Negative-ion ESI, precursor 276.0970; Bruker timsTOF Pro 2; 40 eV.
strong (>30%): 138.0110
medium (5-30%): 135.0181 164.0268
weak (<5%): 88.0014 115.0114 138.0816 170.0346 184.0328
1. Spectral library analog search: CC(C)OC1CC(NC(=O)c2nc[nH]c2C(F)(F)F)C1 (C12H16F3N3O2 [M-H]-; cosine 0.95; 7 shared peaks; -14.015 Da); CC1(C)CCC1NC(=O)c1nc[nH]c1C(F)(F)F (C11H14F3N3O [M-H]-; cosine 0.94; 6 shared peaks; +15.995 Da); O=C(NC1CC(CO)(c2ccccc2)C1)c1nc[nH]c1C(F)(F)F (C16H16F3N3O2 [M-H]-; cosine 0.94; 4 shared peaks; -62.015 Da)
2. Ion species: [M-H]-
3. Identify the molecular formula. C11H14F3N3O2
4. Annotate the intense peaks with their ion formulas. 164.0268 C7H3FN3O-, 138.0110 C5HFN3O-, 135.0181 C4H2F3N2-
5. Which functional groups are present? amide; imidazole; trifluoromethyl
6. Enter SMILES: C(C)OC1CC(NC(=O)c2nc[nH]c2C(F)(F)F)C1
7. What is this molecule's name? N-[(1s,3s)-3-ethoxycyclobutyl]-5-(trifluoromethyl)-1H-imidazole-4-carboxamide
